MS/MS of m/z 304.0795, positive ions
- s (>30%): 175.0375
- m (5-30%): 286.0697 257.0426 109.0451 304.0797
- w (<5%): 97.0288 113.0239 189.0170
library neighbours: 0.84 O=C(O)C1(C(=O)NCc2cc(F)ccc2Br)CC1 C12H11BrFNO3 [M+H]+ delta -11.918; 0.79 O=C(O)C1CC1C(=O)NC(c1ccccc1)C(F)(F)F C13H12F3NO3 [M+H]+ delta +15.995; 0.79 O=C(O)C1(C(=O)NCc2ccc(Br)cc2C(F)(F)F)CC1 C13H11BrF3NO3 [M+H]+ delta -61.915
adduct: [M+H]+
formula: C13H12F3NO4
groups: carboxylic acid, amide, benzene ring, trifluoromethyl
smiles: O=C(O)C1(C(=O)NCc2ccccc2OC(F)(F)F)CC1
instrument: Bruker timsTOF Pro 2
collision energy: 20 eV
ccs: 158.8
